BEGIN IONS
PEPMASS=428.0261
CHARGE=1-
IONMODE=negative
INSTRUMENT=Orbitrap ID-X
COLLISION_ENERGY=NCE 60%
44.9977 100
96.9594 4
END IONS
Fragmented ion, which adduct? [M+HCOO]-. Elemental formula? C15H15BrFN3O3. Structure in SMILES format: CCc1nnc(C2CC(O)CN2C(=O)c2cc(F)cc(Br)c2)o1. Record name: (3R,5R)-1-(3-bromo-5-fluorobenzoyl)-5-(5-ethyl-1,3,4-oxadiazol-2-yl)pyrrolidin-3-ol.
